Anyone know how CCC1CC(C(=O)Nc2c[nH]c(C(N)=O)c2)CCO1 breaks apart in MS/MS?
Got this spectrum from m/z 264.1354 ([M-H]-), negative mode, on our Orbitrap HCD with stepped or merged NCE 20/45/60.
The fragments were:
TALL: 41.9981 [CNO-] / 264.1354 [C13H18N3O3-] | MEDIUM: 81.0453 [C4H5N2-] / 107.0246 [C5H3N2O-] / 130.0658 / 221.1290 [C12H17N2O2-] | SHORT: 64.0189 [C4H2N-] / 139.0762 [C8H11O2-]
